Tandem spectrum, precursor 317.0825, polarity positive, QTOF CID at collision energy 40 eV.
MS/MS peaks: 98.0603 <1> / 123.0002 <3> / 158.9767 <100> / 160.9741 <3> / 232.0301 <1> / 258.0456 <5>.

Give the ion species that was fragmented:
[M+H]+
Chemical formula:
C14H18Cl2N2O2
Label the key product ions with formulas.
258.0456 C12H14Cl2NO+, 158.9767 C7H5Cl2+
Notes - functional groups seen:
amide; tertiary amine; benzene ring; morpholine; aryl chloride
Q: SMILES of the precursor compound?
N(CC1CN(Cc2cccc(Cl)c2Cl)CCO1)C(C)=O
